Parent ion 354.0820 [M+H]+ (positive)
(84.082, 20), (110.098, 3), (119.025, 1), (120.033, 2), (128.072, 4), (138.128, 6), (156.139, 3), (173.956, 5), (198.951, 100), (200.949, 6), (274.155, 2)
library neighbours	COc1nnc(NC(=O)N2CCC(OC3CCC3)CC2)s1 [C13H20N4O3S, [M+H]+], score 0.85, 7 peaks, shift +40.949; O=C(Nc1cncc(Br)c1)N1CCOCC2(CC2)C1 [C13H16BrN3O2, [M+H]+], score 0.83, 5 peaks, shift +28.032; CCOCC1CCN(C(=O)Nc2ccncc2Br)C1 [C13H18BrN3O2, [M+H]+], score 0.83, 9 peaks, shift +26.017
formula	C15H20BrN3O2
precursor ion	C15H21BrN3O2+
diagnostic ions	84.082 = tetrahydropyridinium (piperidine type)
smiles	O=C(Nc1ccncc1Br)N1CCC(OC2CCC2)CC1
instrument	Bruker timsTOF Pro 2
collision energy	40 eV
ccs	181.9
